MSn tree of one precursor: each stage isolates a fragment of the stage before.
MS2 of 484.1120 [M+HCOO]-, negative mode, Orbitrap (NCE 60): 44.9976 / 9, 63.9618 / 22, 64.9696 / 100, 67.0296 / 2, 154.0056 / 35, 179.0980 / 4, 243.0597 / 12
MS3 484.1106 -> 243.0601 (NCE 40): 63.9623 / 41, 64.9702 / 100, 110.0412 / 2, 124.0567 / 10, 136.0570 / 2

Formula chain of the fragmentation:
C21H24ClFN3O5S- -(C8H13ClFNO4)-> C13H11N2OS-
Give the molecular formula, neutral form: C20H23ClFN3O3S. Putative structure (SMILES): O=C(NCCCS(=O)(=O)N1CCN(c2ccc(F)cc2)CC1)c1ccc(Cl)cc1.
